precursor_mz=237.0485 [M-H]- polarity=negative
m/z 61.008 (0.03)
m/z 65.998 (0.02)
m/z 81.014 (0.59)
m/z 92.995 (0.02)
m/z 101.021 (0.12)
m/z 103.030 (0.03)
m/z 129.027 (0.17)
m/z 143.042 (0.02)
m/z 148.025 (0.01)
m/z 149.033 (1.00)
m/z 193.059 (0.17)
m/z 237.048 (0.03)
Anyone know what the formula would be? C8H9F3N2O3. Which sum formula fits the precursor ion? C8H8F3N2O3-. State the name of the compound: 1-(2-hydroxyethyl)-3-methyl-5-(trifluoromethyl)-1H-pyrazole-4-carboxylic acid. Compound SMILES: C(F)(F)(F)c1c(C(=O)O)c(C)nn1CCO. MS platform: Orbitrap ID-X, MSn scans merged into one pseudo-MS2. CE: stepped or merged NCE 15/20/40/60.
